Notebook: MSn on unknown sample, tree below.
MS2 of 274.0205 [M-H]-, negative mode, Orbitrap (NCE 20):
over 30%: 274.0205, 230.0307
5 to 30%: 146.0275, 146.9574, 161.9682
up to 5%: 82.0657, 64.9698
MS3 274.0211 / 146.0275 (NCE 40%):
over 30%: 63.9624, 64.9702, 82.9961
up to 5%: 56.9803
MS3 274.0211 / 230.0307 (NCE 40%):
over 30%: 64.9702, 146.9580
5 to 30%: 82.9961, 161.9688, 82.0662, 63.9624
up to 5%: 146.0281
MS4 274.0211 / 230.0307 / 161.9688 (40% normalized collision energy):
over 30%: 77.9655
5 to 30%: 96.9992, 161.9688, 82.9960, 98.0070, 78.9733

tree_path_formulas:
C10H12NO4S2-, minus C5H4O2S gives C5H8NO2S-
C10H12NO4S2-, minus CO2 gives C9H12NO2S2-, minus C5H8 gives C4H4NO2S2-
Best-fit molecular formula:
C10H13NO4S2
Give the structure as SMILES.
O=C(O)C1CCN(S(=O)(=O)c2ccsc2)CC1
